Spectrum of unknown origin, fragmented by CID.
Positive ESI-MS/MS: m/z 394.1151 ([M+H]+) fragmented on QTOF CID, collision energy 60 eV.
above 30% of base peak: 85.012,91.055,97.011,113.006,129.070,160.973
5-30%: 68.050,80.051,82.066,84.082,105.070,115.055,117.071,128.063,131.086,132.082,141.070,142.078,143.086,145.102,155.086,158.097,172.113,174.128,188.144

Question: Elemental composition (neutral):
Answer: C19H23NO4S2
Question: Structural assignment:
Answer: Cc1ccsc1S(=O)(=O)N1CCC(C(CC(=O)O)c2ccccc2)CC1
